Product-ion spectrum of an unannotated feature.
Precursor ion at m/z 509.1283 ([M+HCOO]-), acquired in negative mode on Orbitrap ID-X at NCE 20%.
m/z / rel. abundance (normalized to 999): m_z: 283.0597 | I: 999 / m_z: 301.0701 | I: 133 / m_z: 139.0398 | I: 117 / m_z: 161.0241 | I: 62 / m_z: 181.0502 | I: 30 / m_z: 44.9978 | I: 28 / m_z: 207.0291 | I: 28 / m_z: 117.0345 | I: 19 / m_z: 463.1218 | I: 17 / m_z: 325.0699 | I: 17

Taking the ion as [M+HCOO]-, the neutral mass is 509.1283 - 44.9982 = 464.1301 Da.
The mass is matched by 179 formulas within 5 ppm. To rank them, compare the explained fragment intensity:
C19H24N6O4S2 +0.1 ppm, 100%
C15H21FN6O10 -0.5 ppm, 100%
C19H16N10O5 -0.9 ppm, 100%
C22H24O11 -3.8 ppm, 100%
Candidate C22H24O11 preferred (-3.8 ppm, RDBE 11); candidates such as C19H16N10O5 achieve the same coverage only with more heteroatom kinds.
Working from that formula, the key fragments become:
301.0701 C16H13O6-, loss of C7H12O7
283.0597 C16H11O5-, loss of C7H14O8
161.0241 C9H5O3-, loss of C14H20O10
139.0398 C7H7O3-, loss of C16H18O10
Pieces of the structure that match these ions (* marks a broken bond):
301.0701 *OC1C=CC(O)(c2cc(=O)c3c(O)cc(OC)cc3o2)C=C1
283.0597 *C1C=CC(O)(c2cc(=O)c3c(O)cc(OC)cc3o2)C=C1
161.0241 *c1cc(O)c2c(=O)cc(*)oc2c1
Molecule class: Organic oxygen compounds > Organooxygen compounds > Carbohydrates and carbohydrate conjugates
The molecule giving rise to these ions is COc1cc(O)c2c(=O)cc(C3(O)C=CC(OC4OC(CO)C(O)C(O)C4O)C=C3)oc2c1 (C22H24O11).
